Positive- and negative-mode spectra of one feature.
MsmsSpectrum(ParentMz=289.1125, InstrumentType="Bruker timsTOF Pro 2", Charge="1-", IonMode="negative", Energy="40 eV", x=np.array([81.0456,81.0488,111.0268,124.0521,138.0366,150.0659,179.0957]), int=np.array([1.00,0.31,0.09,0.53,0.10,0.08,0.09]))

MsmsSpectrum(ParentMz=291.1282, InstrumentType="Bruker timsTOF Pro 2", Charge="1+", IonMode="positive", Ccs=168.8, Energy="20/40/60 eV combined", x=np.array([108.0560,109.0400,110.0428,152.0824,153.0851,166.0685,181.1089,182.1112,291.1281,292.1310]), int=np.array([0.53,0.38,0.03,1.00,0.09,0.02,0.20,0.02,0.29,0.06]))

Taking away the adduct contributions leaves 290.1198 from 289.1125 as [M-H]-, 290.1209 from 291.1282 as [M+H]+.
Q: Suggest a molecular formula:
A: C14H18N4OS
Q: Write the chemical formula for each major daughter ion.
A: from the [M+H]+ precursor, 181.1089 C8H13N4O+; 152.0824 C7H10N3O+; 109.0400 C5H5N2O+; 108.0560 C5H6N3+
Q: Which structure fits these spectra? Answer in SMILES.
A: Cc1cc(C(=O)NCCN2CCc3sccc3C2)[nH]n1
